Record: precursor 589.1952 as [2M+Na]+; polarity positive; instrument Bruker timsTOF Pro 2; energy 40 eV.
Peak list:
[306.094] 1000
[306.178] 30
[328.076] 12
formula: C11H16F3NO4
